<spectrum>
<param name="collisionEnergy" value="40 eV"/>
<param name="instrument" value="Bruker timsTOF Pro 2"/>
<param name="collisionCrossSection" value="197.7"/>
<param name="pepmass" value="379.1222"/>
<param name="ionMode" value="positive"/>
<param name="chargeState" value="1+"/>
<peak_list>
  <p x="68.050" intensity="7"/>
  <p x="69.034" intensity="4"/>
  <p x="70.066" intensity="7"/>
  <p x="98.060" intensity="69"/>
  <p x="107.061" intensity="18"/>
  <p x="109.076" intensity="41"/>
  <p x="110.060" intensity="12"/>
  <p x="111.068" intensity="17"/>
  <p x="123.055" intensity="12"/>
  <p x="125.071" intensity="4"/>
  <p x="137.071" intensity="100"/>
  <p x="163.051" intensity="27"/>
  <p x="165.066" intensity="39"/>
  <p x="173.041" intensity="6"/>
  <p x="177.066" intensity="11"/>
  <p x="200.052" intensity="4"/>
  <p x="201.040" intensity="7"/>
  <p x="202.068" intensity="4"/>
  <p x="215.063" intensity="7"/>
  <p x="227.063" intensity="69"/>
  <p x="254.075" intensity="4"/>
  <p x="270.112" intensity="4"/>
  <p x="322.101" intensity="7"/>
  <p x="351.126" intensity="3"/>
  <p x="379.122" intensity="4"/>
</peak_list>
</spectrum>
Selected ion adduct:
[M+H]+
Molecular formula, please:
C17H16F2N4O4
Predicted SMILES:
COc1cc(-c2noc(Cn3cnc(C)c(C)c3=O)n2)ccc1OC(F)F
